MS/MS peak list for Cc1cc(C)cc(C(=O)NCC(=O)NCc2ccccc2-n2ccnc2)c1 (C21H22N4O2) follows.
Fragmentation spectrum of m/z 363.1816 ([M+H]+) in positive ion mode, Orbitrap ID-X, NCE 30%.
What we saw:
133.0645 100 C9H9O+
174.1024 50 C10H12N3+
363.1811 14 C21H23N4O2+
157.0757 9 C10H9N2+
